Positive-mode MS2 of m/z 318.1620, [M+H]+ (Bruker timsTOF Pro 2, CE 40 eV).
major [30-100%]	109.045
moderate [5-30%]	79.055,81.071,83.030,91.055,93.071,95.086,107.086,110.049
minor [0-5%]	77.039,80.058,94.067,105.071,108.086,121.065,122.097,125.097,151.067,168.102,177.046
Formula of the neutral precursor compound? C17H20FN3O2. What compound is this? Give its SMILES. OCC12CCCC1CN(c1nc(Cc3ccc(F)cc3)no1)C2.
